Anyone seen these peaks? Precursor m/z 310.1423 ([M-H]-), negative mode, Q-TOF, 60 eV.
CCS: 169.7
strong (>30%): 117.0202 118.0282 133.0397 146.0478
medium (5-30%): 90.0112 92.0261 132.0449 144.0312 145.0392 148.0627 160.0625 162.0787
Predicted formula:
C15H17N7O
Please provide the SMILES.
c1nc(N(C)CC(=O)NC(C)c2ccccn2)c2[nH]cnc2n1
